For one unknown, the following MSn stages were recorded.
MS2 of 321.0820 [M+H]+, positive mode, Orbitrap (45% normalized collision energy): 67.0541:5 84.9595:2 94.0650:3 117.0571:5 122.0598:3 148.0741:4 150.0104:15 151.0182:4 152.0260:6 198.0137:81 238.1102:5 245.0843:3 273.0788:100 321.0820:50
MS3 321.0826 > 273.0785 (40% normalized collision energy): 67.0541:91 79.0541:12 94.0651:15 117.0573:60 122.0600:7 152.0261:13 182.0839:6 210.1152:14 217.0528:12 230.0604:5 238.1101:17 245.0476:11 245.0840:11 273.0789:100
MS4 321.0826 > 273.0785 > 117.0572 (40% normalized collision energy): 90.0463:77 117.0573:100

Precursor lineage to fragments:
C16H18ClN2OS+ -(CH4S)-> C15H14ClN2O+
formula	C16H17ClN2OS
smiles	CSc1nc2c(c(=O)n1-c1cccc(Cl)c1C)CCCC2
